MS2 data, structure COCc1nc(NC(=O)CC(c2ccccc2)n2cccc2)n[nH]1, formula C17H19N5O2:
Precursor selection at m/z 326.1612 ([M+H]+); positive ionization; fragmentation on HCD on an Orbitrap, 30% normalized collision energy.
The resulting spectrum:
intense, > 30 % | 131.049 [C9H7O+], 141.041 [C4H5N4O2+], 155.056 [C5H7N4O2+], 156.081 [C11H10N+]
moderate, 5–30 % | 97.051 [C3H5N4+], 115.061 [C3H7N4O+], 123.030 [C4H3N4O+], 129.077 [C4H9N4O+], 180.081 [C13H10N+], 198.092 [C13H12NO+], 227.093 [C12H11N4O+], 308.151 [C17H18N5O+]
faint, ≤ 5 % | 91.054 [C7H7+], 105.070 [C8H9+], 208.100, 217.109 [C11H13N4O+], 221.107, 248.119, 276.126 [C16H14N5+]
